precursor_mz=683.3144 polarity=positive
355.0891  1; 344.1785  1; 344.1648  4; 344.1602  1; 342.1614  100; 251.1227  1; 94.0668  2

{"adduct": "[2M+H]+", "formula": "C19H20FN3O2", "name": "7-fluoro-2-oxo-N-(propan-2-yl)-N-[(pyridin-3-yl)methyl]-1,2,3,4-tetrahydroquinoline-6-carboxamide", "smiles": "CC(C)N(Cc1cccnc1)C(=O)c1cc2c(cc1F)NC(=O)CC2", "instrument": "Bruker timsTOF Pro 2", "collision_energy": "40 eV", "ccs": "259.4"}
